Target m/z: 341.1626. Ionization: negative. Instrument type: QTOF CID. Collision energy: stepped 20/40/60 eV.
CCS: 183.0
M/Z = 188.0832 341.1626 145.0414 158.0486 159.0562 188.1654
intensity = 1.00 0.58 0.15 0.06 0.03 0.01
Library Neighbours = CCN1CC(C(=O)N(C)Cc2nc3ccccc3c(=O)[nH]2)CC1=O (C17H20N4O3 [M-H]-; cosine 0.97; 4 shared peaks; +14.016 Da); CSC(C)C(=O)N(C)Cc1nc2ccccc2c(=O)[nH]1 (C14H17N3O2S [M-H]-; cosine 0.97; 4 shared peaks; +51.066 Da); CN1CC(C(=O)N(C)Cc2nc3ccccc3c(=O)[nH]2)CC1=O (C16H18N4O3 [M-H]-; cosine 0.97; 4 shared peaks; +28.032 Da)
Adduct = [M-H]-
Neutral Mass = 342.1692
Formula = C18H22N4O3
Fragments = 188.0832 C10H10N3O-; 159.0562 C9H7N2O-; 158.0486 C9H6N2O-; 145.0414 C8H5N2O-
Smiles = CC(C)N1CC(C(=O)N(C)Cc2nc3ccccc3c(=O)[nH]2)CC1=O
Name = N-methyl-5-oxo-N-[(4-oxo-3,4-dihydroquinazolin-2-yl)methyl]-1-(propan-2-yl)pyrrolidine-3-carboxamide
